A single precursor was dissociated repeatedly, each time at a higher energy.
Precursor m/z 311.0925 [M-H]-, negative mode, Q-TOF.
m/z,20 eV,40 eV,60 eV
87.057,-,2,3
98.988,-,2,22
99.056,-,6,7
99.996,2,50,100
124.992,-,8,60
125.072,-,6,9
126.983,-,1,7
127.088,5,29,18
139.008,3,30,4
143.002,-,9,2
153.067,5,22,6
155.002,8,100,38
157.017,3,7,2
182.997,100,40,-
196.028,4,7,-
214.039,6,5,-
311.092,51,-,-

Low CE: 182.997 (C7H4ClN2O2-) most intense. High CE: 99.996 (C4H3ClN-) most intense.
- Main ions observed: 182.997 C7H4ClN2O2-; 155.002 C6H4ClN2O-; 153.067 C7H9N2O2-; 139.008 C6H4ClN2-; 127.088 C6H11N2O-; 124.992 C5H2ClN2-; 99.996 C4H3ClN-; 98.988 C4H2ClN-
- Empirical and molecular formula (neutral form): C13H17ClN4O3
- Top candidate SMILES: CNC(=O)C1CCCN1C(=O)CNC(=O)c1cc(Cl)c[nH]1
